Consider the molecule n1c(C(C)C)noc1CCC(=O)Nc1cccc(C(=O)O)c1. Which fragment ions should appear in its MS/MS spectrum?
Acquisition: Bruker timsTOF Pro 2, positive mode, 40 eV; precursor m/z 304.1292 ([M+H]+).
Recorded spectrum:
{"mz": [92.050, 94.065, 97.040, 100.040, 104.050, 118.066, 120.045, 120.081, 121.029, 125.035, 132.045, 136.040, 138.056, 146.060, 155.060, 164.035, 174.055, 192.067, 198.067, 202.052], "I": [12, 5, 6, 5, 15, 7, 13, 5, 19, 82, 91, 32, 23, 17, 15, 35, 100, 7, 13, 89]}
